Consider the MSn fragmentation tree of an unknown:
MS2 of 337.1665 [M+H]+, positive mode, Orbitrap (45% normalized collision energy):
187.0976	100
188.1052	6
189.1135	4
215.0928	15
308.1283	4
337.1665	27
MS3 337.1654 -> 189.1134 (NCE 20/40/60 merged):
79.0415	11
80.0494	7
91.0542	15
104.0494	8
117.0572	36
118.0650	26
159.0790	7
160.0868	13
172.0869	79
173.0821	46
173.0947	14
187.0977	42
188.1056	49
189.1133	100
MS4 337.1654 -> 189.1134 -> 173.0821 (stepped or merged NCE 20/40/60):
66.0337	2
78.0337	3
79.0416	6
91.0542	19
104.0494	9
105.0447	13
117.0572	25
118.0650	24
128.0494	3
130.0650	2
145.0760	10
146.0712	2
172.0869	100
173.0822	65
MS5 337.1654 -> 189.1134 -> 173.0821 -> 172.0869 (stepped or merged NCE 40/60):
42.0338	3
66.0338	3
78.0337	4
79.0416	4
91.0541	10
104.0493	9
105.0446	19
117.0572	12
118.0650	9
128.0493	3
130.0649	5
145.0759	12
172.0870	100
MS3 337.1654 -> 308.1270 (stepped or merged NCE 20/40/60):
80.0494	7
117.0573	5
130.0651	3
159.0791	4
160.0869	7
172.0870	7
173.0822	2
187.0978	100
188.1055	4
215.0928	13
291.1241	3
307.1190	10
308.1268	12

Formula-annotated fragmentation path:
C19H21N4O2+ -(C9H8O2)-> C10H13N4+ -(CH4)-> C9H9N4+
C19H21N4O2+ -(C2H5)-> C17H16N4O2+
Q: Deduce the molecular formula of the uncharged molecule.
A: C19H20N4O2
Q: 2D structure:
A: c1cnccc1-c1cc(CNC(=O)c2ccccc2OCC)n(C)n1
